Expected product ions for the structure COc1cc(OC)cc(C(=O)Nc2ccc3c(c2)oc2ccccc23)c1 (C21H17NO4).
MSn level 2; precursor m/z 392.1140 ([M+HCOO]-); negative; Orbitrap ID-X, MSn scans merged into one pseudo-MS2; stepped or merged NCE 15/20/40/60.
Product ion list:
41.9980; 3,
44.9976; 2,
95.0131; 24,
105.0332; 2,
122.0365; 29,
123.0079; 3,
138.0312; 3,
188.0939; 2,
324.1032; 10,
330.0760; 3,
331.0839; 4,
346.1082; 100
